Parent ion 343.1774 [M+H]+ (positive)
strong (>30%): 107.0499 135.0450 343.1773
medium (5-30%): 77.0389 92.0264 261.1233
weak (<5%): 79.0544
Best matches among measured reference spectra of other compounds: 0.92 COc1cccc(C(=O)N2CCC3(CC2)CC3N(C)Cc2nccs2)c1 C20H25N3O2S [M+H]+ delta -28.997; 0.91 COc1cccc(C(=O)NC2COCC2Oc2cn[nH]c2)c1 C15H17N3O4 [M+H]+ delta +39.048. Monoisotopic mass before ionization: 342.1692. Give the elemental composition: C18H22N4O3. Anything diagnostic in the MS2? 135.0450 = methylenedioxybenzyl or methoxybenzoyl; 77.0389 = phenyl. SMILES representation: COc1cccc(C(=O)N2CCCN(c3nc(C4CC4)no3)CC2)c1. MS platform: Bruker timsTOF Pro 2. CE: stepped 20/40/60 eV. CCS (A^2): 175.6.
